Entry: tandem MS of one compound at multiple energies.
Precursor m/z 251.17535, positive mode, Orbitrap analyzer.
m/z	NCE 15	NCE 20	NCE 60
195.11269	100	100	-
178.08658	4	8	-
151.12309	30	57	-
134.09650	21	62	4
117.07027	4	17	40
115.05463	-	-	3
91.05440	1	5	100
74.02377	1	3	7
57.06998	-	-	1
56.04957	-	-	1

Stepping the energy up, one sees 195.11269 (C10H15N2O2+) lose its lead to 91.05440 (C7H7+).
adduct: [M+H]+
fragments: 195.11269 C10H15N2O2+; 151.12309 C9H15N2+; 134.09650 C9H12N+; 117.07027 C9H9+; 91.05440 C7H7+
formula: C14H22N2O2
smiles: CC(C)(C)OC(=O)NCC(N)Cc1ccccc1
